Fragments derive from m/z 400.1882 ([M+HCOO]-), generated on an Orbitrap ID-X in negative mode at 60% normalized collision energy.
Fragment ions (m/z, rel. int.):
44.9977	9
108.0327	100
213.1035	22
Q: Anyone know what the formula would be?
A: C20H25N3O3
Q: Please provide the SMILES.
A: Cc1cccc(Oc2ccc(NC(=O)NC3(C)CCOCC3)cn2)c1C
